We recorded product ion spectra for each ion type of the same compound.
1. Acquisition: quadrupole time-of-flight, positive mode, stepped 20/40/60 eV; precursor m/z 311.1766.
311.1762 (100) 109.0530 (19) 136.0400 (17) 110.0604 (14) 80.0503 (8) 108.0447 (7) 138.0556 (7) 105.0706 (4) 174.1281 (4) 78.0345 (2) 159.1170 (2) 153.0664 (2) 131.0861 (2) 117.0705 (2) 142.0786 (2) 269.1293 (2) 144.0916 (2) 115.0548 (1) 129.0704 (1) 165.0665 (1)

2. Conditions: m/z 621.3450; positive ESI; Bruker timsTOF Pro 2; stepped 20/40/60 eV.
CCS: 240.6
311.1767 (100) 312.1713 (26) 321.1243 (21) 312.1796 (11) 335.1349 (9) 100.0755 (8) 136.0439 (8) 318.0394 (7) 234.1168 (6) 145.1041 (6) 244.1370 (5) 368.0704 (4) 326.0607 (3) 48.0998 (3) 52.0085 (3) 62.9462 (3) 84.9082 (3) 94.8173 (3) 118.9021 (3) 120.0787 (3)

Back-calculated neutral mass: 310.1693 from 311.1766 as [M+H]+; 310.1689 from 621.3450 as [2M+H]+.
{"formula": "C19H22N2O2", "fragments": "from the [M+H]+ precursor, 136.0400 C7H6NO2+, 110.0604 C6H8NO+, 109.0530 C6H7NO+, 108.0447 C6H6NO+, 80.0503 C5H6N+", "name": "1-methyl-4-[2-methyl-4-(2-methylphenyl)pyrrolidine-1-carbonyl]-1,2-dihydropyridin-2-one", "smiles": "Cc1ccccc1C1CC(C)N(C(=O)c2ccn(C)c(=O)c2)C1"}
